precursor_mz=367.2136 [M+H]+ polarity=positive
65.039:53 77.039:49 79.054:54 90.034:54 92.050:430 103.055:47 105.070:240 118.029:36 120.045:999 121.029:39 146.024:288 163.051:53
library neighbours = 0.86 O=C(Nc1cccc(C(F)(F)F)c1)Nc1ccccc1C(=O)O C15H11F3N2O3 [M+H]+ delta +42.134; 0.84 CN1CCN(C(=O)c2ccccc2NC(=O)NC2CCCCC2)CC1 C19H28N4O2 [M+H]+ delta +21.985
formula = C21H26N4O2
diagnostic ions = 77.039 = phenyl
groups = amide, tertiary amine, urea, benzene ring, pyrrolidine
smiles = NC(=O)Nc1ccc(C(=O)NCC2CCN(CCc3ccccc3)C2)cc1
instrument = Bruker timsTOF Pro 2
collision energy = 60 eV
ccs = 193.6
